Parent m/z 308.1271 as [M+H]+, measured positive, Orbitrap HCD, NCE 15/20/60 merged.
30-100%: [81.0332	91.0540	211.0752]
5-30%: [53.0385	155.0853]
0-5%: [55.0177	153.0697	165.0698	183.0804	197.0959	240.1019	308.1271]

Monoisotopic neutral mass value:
307.1208
Best-matching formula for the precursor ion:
C19H18NO3+
Annotated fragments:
240.1019 C15H14NO2+, 211.0752 C14H11O2+, 165.0698 C13H9+, 155.0853 C12H11+, 91.0540 C7H7+, 81.0332 C5H5O+, 53.0385 C4H5+
Formula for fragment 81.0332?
C5H5O+
What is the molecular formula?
C19H17NO3
Identify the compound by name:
3-(benzyloxy)-N-(2-furylmethyl)benzamide
Structure, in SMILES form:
O=C(NCc1ccco1)c1cccc(OCc2ccccc2)c1
